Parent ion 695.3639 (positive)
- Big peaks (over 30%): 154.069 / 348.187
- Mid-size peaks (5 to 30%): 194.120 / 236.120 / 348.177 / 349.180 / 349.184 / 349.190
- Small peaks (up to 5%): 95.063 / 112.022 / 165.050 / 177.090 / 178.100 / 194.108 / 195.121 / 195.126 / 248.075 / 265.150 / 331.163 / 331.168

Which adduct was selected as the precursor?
[2M+H]+
Monoisotopic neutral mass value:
347.1780
Which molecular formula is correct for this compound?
C17H25N5OS
Fragment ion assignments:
348.187 C17H26N5OS+; 236.120 C12H18N3S+; 154.069 C8H12NS+
Best-matching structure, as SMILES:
N(Cc1cnc(CC(C)C)s1)C1CCC(=O)NC1c1cnn(C)c1
Record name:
(5R,6S)-6-(1-methyl-1H-pyrazol-4-yl)-5-({[2-(2-methylpropyl)-1,3-thiazol-5-yl]methyl}amino)piperidin-2-one
Instrument:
Bruker timsTOF Pro 2
Which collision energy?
stepped 20/40/60 eV
